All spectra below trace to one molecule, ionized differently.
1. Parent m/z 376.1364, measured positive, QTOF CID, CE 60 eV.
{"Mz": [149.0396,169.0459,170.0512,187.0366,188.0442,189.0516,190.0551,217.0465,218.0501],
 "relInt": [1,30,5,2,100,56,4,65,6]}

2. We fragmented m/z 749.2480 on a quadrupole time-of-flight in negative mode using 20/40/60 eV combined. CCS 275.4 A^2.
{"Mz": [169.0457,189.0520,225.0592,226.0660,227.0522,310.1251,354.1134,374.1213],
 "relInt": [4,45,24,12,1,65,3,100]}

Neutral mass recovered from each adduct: 375.1291 from 376.1364 as [M+H]+, 375.1276 from 749.2480 as [2M-H]-.
1. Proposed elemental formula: C20H19F2NO4
2. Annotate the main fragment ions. from the [M+H]+ precursor, 217.0465 C13H7F2O+; 189.0516 C12H7F2+; 188.0442 C12H6F2+
3. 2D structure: C1CC(N(CC(=O)O)C(=O)c2ccc(-c3ccc(F)cc3)cc2F)CCO1
